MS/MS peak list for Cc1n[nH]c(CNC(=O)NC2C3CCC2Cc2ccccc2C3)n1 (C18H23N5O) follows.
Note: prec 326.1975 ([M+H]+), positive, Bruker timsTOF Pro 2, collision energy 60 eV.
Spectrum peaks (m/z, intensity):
# Tall (over 30%)
96.0561 [C4H6N3+]
# Medium (5 to 30%)
84.0565 [C3H6N3+],91.0547 [C7H7+],113.0826 [C4H9N4+],115.0542 [C9H7+],117.0706 [C9H9+],128.0627 [C10H8+],129.0703 [C10H9+],141.0708 [C11H9+]
# Short (up to 5%)
127.0547 [C10H7+],143.0850 [C11H11+],154.0778 [C12H10+]
Collision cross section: 186.8
